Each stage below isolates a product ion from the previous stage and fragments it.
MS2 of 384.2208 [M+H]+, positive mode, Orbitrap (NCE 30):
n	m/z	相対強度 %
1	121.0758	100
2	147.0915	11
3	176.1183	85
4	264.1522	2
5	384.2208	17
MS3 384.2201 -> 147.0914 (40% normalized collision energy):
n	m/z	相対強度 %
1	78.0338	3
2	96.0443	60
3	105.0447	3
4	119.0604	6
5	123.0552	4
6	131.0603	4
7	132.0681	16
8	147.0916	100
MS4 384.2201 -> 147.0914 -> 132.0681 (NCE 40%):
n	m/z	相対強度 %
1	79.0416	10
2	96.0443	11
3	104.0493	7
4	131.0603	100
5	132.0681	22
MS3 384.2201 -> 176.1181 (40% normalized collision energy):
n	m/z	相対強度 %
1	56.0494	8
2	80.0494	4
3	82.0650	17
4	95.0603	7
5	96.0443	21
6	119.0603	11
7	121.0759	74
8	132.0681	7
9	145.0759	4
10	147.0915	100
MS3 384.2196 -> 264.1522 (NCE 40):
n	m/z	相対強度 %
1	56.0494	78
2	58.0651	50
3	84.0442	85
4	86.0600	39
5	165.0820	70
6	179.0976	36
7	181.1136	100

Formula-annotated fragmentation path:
C21H27FN5O+ -(C12H16FN3O)-> C9H11N2+ -(CH3)-> C8H8N2+
C21H27FN5O+ -(C11H13FN2O)-> C10H14N3+
C21H27FN5O+ -(C7H8N2)-> C14H19FN3O+
Write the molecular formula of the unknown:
C21H26FN5O
Which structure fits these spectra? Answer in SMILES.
n1ccccc1N1CCN(CC(=O)N2CCCN(C)c3cc(F)ccc32)CC1
